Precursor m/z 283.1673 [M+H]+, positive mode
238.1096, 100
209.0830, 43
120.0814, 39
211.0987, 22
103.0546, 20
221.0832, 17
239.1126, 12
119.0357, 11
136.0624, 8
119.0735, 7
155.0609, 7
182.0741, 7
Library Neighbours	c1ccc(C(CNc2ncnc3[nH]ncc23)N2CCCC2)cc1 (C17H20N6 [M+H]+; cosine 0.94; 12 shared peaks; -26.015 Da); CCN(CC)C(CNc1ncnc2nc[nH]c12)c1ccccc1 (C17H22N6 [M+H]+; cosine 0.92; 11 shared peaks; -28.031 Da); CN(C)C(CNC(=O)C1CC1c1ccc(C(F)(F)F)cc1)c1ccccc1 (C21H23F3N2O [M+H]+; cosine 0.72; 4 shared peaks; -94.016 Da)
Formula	C15H18N6
Groups	tertiary amine, benzene ring, pyrazole, pyrimidine
Smiles	c1ccc(C(CNc2ncnc3[nH]ncc23)N(C)C)cc1
Instrument	Bruker timsTOF Pro 2
Collision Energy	40 eV
Ccs	166.0
